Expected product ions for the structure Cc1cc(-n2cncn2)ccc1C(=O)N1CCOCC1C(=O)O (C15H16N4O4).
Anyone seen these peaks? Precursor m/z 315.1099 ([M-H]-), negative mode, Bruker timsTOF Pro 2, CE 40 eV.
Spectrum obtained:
- (68.0245, 2) <C2H2N3->
- (130.0530, 4)
- (131.0614, 14)
- (157.0643, 4)
- (158.0725, 100) <C9H8N3->
- (202.0620, 7)
Ion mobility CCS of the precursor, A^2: 187.9
